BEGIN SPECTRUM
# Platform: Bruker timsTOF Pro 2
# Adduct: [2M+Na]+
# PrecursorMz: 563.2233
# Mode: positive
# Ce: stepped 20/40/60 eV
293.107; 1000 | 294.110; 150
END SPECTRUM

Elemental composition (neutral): C16H15FN2O. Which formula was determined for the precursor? C32H30F2N4NaO2+.
